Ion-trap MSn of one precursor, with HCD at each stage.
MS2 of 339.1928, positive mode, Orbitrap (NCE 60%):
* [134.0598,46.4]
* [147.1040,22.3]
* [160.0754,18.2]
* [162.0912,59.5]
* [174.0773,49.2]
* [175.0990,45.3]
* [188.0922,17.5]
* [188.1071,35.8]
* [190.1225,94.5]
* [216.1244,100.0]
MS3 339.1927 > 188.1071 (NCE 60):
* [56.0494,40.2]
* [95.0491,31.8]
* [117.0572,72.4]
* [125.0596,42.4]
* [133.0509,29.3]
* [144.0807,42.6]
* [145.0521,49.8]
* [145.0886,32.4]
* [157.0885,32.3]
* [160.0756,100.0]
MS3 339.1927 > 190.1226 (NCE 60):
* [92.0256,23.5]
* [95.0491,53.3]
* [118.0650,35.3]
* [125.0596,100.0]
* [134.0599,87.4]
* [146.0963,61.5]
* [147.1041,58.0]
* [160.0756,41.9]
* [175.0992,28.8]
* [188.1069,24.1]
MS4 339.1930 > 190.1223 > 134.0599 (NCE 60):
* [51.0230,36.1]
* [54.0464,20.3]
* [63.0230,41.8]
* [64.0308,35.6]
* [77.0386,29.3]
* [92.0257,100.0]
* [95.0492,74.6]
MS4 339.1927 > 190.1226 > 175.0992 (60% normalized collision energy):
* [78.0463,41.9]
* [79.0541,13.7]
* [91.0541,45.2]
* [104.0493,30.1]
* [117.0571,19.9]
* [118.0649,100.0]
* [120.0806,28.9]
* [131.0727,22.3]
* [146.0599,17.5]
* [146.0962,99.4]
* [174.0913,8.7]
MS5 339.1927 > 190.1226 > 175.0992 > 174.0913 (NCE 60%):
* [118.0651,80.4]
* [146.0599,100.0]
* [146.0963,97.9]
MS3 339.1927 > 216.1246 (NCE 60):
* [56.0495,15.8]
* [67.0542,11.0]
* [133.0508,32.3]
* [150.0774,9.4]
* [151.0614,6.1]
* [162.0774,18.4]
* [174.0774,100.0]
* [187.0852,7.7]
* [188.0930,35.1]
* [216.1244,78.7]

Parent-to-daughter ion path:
C18H23N6O+ -(C6H9N5)-> C12H14NO+
C18H23N6O+ -(C6H7N5)-> C12H16NO+ -(C4H8)-> C8H8NO+
C18H23N6O+ -(C6H7N5)-> C12H16NO+ -(CH3)-> C11H13NO+ -(H)-> C11H12NO+
C18H23N6O+ -(C7H9NO)-> C11H14N5+
Fragmented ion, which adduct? [M+H]+
Write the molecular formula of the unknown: C18H22N6O
Annotated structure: COc1cccc(N2CCCC(Nc3ncnc4c3cnn4C)C2)c1
